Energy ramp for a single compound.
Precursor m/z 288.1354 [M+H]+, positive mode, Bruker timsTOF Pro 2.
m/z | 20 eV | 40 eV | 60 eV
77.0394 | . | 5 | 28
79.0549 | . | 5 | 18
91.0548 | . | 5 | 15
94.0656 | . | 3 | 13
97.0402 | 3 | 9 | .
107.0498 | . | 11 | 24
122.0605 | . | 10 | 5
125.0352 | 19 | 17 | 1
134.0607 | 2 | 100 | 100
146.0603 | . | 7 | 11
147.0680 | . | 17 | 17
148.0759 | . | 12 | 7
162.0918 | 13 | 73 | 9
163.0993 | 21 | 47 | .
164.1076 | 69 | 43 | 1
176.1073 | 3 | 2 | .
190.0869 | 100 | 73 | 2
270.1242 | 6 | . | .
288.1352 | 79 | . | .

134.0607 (C8H8NO+) becomes the base peak at high energy, while 190.0869 (C11H12NO2+) holds that role at low energy.
Q: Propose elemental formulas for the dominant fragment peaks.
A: 190.0869 C11H12NO2+; 164.1076 C10H14NO+; 163.0993 C10H13NO+; 162.0918 C10H12NO+; 148.0759 C9H10NO+; 147.0680 C9H9NO+; 146.0603 C9H8NO+; 134.0607 C8H8NO+
Q: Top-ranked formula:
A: C15H17N3O3
Q: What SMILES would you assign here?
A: Cc1ccc2c(c1)N(C(=O)Cc1nnc(C)o1)CC(C)O2
